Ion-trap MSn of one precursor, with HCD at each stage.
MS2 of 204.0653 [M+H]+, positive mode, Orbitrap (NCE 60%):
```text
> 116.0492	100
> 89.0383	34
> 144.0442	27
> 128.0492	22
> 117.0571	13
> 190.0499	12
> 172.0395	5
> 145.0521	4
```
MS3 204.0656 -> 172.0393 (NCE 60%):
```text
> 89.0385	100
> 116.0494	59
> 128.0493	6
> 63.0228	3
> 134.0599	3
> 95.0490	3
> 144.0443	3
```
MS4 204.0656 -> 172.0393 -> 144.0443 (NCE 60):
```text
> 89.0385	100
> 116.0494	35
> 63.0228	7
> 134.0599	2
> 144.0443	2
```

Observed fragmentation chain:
C11H10NO3+ -(CH4O)-> C10H6NO2+ -(CO)-> C9H6NO+
What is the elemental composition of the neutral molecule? C11H9NO3
Any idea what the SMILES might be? COc1c(C(=O)O)cnc2ccccc12
